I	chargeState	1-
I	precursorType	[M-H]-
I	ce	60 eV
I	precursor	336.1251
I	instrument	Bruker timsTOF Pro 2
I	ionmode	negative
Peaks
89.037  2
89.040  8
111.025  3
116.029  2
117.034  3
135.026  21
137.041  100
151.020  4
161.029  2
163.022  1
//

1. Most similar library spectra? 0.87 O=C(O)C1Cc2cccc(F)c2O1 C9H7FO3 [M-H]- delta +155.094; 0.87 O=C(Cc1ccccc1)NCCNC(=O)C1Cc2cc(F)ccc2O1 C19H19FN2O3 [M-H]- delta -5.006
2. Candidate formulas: C17H20FNO5 (-0.5 ppm), C9H22ClF2N5O4 (-1.4 ppm), C18H16FN5O (-4.5 ppm); 56 CHNOPSFCl formulas within 10 ppm
3. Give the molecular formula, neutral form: C17H20FNO5
4. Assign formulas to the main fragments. 151.020 C8H4FO2-; 137.041 C8H6FO-; 135.026 C8H4FO-
5. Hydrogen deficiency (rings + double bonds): 8
6. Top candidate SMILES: O=C(O)CCN(CC1CCCO1)C(=O)C1Cc2cccc(F)c2O1
